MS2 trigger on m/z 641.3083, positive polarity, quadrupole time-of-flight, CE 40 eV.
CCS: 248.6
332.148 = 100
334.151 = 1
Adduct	[2M+Na]+
Formula	C17H19N5O
Fragments	332.148 C17H19N5NaO+
